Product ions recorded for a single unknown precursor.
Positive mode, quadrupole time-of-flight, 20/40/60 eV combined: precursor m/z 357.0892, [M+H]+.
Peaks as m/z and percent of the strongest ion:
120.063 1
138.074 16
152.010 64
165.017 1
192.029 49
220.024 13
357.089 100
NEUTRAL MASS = 356.0806
PRECURSOR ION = C16H16F3N2O2S+
FORMULA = C16H15F3N2O2S
GROUPS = amide, benzene ring, morpholine, thiazole, aryl fluoride
SMILES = C1C(C(F)F)OCCN1C(=O)Cc1nc(-c2ccc(F)cc2)cs1
